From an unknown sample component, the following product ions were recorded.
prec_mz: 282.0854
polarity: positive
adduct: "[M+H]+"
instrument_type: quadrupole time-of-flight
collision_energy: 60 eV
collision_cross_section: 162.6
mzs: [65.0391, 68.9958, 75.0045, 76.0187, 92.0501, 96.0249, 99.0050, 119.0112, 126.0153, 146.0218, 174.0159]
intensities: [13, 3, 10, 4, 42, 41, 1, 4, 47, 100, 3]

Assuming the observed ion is [M+H]+, M is 282.0854 - 1.0073 = 281.0781 Da.
Elemental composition C13H10F3N3O (+1.9 ppm, RDBE 9), picked from 32 formulas within 10 ppm.
What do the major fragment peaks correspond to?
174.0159 C7H3F3NO+, loss of C6H8N2
146.0218 C6H3F3N+, loss of C7H8N2O
126.0153 C6H2F2N+, loss of C7H9FN2O
76.0187 C5H2N+, loss of C8H9F3N2O
68.9958 CF3+, loss of C12H11N3O
Explained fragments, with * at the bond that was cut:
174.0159 *C(=O)c1ccc(C(F)(F)F)nc1
146.0218 *c1ccc(C(F)(F)F)nc1
76.0187 *c1ccccn1
68.9958 *C(F)(F)F
Record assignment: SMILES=O=C(NCc1ccccn1)c1ccc(C(F)(F)F)nc1; formula=C13H10F3N3O
